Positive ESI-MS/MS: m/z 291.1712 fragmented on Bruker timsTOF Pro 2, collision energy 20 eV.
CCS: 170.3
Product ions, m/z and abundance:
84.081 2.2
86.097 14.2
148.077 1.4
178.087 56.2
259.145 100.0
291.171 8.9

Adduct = [M+H]+
Formula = C16H22N2O3
Smiles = c1(C)ccc(C(=O)OC)cc1NCC(=O)N1CCCCC1
